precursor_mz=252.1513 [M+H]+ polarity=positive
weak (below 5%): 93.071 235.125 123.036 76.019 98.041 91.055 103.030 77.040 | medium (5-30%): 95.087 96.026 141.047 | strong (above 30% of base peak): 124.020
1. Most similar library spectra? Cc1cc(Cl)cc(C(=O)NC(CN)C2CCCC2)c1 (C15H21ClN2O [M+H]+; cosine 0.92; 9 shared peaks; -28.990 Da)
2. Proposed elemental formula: C13H18FN3O
3. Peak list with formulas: 235.125 C13H16FN2O+, 141.047 C6H6FN2O+, 124.020 C6H3FNO+, 96.026 C5H3FN+, 95.087 C7H11+
4. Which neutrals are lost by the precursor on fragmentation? H3N (ammonia) to 235.125
5. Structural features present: amide; primary amine; pyridine; aryl fluoride
6. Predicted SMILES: NCC(NC(=O)c1ccncc1F)C1CCCC1
7. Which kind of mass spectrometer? Bruker timsTOF Pro 2
8. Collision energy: 40 eV
9. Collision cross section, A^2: 161.7
